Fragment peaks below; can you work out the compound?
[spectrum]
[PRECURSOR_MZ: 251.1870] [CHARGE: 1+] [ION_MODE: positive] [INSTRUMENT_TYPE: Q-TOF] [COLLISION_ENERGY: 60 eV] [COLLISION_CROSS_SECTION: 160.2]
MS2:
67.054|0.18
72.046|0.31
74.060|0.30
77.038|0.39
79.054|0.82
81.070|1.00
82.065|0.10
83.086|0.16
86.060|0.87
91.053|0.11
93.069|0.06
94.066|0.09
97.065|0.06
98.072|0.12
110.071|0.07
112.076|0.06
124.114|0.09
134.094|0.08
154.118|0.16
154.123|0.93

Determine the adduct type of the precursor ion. [M+H]+. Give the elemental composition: C13H22N4O. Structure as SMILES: Cc1nnc(CN2CCOC3CCCCC32)n1C. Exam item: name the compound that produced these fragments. 4-[(4,5-dimethyl-4H-1,2,4-triazol-3-yl)methyl]-octahydro-2H-1,4-benzoxazine.
